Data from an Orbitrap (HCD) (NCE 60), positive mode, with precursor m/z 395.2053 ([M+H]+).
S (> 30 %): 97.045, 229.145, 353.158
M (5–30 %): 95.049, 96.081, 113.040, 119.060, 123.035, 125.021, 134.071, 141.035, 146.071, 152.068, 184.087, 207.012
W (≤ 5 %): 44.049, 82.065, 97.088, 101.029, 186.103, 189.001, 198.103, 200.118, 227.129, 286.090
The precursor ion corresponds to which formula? C20H26F3N4O+. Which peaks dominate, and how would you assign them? 353.158 C17H20F3N4O+; 229.145 C13H17N4+; 152.068 C6H9F3N+; 146.071 C8H8N3+; 125.021 C4H4F3O+; 119.060 C7H7N2+; 96.081 C6H10N+; 95.049 C6H7O+. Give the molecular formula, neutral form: C20H25F3N4O. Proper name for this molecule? 4,4,4-trifluoro-1-{5-[1-(propan-2-yl)-1H-1,3-benzodiazol-2-yl]-octahydropyrrolo[3,4-c]pyrrol-2-yl}butan-1-one. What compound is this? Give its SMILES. CC(C)n1c(N2CC3CN(C(=O)CCC(F)(F)F)CC3C2)nc2ccccc21.
